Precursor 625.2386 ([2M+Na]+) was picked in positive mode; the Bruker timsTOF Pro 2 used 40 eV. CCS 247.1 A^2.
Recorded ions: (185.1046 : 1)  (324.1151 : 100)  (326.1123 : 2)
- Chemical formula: C16H19N3OS
- Suggested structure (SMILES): Cc1nc(CC(=O)N2CCC(c3ccccn3)CC2)cs1
